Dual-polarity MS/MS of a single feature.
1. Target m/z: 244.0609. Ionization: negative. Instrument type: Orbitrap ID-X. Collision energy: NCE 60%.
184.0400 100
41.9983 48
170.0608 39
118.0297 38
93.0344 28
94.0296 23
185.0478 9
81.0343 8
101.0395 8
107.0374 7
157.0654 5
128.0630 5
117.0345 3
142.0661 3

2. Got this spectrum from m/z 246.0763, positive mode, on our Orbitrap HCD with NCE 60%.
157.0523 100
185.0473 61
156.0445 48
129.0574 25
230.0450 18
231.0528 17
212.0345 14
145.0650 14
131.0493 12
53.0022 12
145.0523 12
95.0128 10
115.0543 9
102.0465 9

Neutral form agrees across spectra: 245.0682 from 244.0609 as [M-H]-, 245.0690 from 246.0763 as [M+H]+.
Q: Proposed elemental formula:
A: C13H11NO4
Q: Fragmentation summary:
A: from the [M-H]- precursor, 184.0400 C11H6NO2-, 170.0608 C11H8NO-, 94.0296 C5H4NO-, 93.0344 C6H5O-, 41.9983 CNO-
Q: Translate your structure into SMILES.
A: COc1ccccc1-c1ccc(C(=O)O)c(=O)[nH]1
